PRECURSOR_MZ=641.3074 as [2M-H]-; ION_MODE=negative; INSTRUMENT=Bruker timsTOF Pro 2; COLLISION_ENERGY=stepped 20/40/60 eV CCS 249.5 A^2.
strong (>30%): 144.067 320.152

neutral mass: 321.1576
formula: C17H23NO5
groups: carboxylic acid; amide; alcohol; benzene ring; piperidine
smiles: C1CN(C(=O)Cc2ccccc2OC(C)C)CCC1(O)C(=O)O
